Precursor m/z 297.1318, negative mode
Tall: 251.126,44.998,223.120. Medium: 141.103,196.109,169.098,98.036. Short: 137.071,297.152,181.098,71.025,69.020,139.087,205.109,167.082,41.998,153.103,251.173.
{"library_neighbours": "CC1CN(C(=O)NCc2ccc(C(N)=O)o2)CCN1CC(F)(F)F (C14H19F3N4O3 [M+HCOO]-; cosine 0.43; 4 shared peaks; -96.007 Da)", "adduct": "[M+HCOO]-", "formula": "C10H16N6O2", "rdbe": "6", "groups": "amide, lactam, piperazine", "smiles": "CC(C)C1C(=O)NCCN1C(=O)Cn1cnnn1", "instrument": "Orbitrap ID-X", "collision_energy": "NCE 20"}
